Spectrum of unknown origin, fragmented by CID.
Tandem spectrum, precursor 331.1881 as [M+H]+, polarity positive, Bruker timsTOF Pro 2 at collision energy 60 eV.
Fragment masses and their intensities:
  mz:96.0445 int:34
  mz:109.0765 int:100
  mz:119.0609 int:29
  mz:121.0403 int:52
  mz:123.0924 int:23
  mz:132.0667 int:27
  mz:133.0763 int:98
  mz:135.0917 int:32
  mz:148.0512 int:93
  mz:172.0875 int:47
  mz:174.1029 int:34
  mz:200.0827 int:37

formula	C16H22N6O2
smiles	CCOc1cc(NC2CC(=O)N(C)C2c2cnn(C)c2C)ncn1
